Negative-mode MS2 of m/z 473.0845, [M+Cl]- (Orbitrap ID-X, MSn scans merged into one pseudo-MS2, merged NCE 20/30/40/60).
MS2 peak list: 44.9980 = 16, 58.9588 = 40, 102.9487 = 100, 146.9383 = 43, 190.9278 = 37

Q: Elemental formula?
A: C20H22O11
Q: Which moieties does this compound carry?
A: ester, phenol, alcohol, glycoside, benzene ring
Q: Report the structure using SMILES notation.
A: O=C(OCc1ccc(OC2OC(CO)C(O)C(O)C2O)c(O)c1)c1ccc(O)c(O)c1
Q: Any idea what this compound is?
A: Oreganol
